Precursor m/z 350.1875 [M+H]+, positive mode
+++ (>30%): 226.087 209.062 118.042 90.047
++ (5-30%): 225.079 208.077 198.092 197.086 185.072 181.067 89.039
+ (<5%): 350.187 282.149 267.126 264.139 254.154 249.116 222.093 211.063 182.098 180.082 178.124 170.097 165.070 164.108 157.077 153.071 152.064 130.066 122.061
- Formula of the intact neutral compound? C21H23N3O2
- Product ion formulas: 226.087 C14H12NO2+; 209.062 C14H9O2+; 198.092 C13H12NO+; 90.047 C7H6+; 89.039 C7H5+
- Inferred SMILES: CC(C)(C)c1ccc(O)c(NC(=O)c2cccc(Cn3ccnc3)c2)c1
- Instrument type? Bruker timsTOF Pro 2
- Which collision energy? 40 eV
- CCS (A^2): 202.7
